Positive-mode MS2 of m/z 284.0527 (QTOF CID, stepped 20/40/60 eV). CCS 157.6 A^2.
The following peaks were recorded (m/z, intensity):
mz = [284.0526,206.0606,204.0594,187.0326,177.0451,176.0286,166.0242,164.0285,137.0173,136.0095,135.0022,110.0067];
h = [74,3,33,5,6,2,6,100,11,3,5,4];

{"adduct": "[M+H]+", "candidate_formulas": "C11H13N3O2S2 (+1.8 ppm), C6H8F3N7OS (-3.1 ppm), C13H14ClNO2S (+7.2 ppm), C7H10F5NO5 (-8.8 ppm); 45 CHNOPSFCl formulas within 10 ppm", "formula": "C11H13N3O2S2", "groups": "sulfone, pyrrolidine, thiophene, pyrimidine", "smiles": "CS(=O)(=O)C1CCN(c2ncnc3ccsc23)C1"}
